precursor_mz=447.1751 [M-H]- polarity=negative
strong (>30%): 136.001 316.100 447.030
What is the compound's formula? C26H28N2O3S. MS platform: Orbitrap ID-X. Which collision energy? 20% (normalized).
